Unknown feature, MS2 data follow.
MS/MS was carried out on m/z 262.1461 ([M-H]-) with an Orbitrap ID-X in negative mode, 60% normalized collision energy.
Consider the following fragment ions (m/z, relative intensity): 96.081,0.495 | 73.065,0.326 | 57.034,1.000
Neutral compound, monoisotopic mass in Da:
263.1533
What's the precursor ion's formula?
C12H21FNO4-
Fragment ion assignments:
96.081 C6H10N-, 73.065 C4H9O-, 57.034 C3H5O-
Looking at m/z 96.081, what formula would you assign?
C6H10N-
Mass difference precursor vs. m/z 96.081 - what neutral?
C6H11FO4
Which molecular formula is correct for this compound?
C12H22FNO4
Unsaturation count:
2
Functional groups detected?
carboxylic acid, carbamate
Write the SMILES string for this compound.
CN(C(=O)OC(C)(C)C)C(CC(C)(C)F)C(=O)O
